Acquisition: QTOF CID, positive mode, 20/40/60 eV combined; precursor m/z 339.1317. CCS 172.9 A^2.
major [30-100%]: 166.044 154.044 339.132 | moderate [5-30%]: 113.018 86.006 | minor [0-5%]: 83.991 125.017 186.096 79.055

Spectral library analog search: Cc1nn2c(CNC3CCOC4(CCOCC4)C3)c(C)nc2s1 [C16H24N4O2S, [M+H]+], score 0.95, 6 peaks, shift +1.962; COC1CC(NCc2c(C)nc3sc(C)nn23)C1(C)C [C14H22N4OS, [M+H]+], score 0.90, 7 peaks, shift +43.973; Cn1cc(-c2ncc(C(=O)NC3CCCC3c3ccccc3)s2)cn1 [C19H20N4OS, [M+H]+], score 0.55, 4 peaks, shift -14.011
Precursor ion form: [M+H]+
Which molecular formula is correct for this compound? C15H22N4OS2
Label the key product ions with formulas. 166.044 C7H8N3S+, 154.044 C6H8N3S+
rdbe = 7
Functional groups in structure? secondary amine; thioether; imidazole
SMILES: C12(CCSC1)CC(NCc1c(C)nc3sc(C)nn13)CCO2
